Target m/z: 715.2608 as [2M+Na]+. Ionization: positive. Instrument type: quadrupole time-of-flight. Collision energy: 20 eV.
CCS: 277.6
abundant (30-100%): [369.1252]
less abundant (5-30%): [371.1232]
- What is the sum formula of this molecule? C18H22N2O3S
- Note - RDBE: 9
